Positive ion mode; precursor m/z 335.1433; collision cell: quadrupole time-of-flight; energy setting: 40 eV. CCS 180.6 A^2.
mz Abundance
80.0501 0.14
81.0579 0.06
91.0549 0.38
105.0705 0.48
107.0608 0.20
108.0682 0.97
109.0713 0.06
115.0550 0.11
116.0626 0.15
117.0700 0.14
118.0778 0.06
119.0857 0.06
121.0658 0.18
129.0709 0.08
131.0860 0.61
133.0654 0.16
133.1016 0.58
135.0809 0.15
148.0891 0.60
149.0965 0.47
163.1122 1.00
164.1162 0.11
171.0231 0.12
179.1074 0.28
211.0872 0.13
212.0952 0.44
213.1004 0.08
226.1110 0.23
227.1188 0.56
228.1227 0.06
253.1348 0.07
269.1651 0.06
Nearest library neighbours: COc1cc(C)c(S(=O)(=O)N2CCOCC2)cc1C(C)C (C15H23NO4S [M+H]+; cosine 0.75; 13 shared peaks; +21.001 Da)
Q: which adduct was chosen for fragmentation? [M+H]+
What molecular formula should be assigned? C17H22N2O3S
Product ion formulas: 163.1122 C11H15O+; 148.0891 C10H12O+; 133.1016 C10H13+; 131.0860 C10H11+; 108.0682 C6H8N2+
Predicted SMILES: COc1cc(C)c(S(=O)(=O)Nc2ncccc2C)cc1C(C)C
Putative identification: 4-methoxy-2-methyl-N-(3-methylpyridin-2-yl)-5-(propan-2-yl)benzene-1-sulfonamide
